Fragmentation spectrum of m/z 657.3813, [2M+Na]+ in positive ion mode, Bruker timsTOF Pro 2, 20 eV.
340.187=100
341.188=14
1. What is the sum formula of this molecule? C15H23N7O
2. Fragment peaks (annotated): 340.187 C15H23N7NaO+
3. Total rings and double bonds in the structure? 8
